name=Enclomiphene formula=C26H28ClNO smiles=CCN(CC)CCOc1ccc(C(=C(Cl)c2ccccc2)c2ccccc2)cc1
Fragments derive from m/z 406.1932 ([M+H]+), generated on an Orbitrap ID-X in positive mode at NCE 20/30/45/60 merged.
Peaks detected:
Major [>30%]	44.0494, 58.0650, 72.0806, 100.1118, 406.1937
Minor [<5%]	86.0962, 178.0780, 241.1019
